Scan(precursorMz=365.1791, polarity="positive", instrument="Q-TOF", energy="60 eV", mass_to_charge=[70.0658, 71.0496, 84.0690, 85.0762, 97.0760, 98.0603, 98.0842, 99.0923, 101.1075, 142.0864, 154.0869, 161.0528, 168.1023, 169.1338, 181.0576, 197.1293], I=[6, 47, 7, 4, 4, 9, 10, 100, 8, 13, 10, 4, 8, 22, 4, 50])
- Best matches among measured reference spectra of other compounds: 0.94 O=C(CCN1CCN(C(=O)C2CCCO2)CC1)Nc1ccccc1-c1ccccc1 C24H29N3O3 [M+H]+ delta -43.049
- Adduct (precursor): [M+H]+
- State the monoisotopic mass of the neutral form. 364.1711
- What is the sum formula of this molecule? C18H22F2N4O2
- Product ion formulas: 197.1293 C10H17N2O2+; 169.1338 C9H17N2O+; 154.0869 C8H12NO2+; 142.0864 C7H12NO2+; 99.0923 C5H11N2+; 98.0842 C5H10N2+; 98.0603 C5H8NO+; 71.0496 C4H7O+
- Loss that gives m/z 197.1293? C8H6F2N2
- Name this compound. 1-(difluoromethyl)-2-{[4-(oxolane-2-carbonyl)piperazin-1-yl]methyl}-1H-1,3-benzodiazole
- Canonical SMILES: c1cccc2nc(CN3CCN(C(=O)C4CCCO4)CC3)n(C(F)F)c12
